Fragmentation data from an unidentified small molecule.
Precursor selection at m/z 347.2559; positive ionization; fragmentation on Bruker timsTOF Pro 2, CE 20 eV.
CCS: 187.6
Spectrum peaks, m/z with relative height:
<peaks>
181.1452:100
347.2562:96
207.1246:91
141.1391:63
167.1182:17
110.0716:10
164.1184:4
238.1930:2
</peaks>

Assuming [M+H]+, what neutral mass results? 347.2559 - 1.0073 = 346.2486 Da.
Accurate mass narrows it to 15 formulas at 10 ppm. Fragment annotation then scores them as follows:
C18H30N6O +1.5 ppm, 100%
C15H31FN6O2 -1.8 ppm, 67%
C16H35N4O2P -3.3 ppm, 67%
C17H34N2O5 +5.3 ppm, 93%
C18H35FN2OS +9.3 ppm, 68%
Result: C18H30N6O explains the most MS/MS signal at +1.5 ppm, RDBE 7.
Sub-formulas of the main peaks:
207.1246 C10H15N4O+, loss of C8H16N2
181.1452 C9H17N4+, loss of C9H14N2O
167.1182 C9H15N2O+, loss of C9H16N4
164.1184 C9H14N3+, loss of C9H17N3O
141.1391 C8H17N2+, loss of C10H14N4O
110.0716 C5H8N3+, loss of C13H23N3O
Fragment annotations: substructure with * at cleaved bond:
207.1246 *C(=O)NC(c1nnc2n1CCC2)C(C)C
181.1452 *NC(c1nnc2n1CCC2)C(C)C
167.1182 *C(=O)NC1CCN(CC2CC2)C1
164.1184 *C(c1nnc2n1CCC2)C(C)C
Candidate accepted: CC(C)C(NC(=O)NC1CCN(CC2CC2)C1)c1nnc2n1CCC2, C18H30N6O.
Some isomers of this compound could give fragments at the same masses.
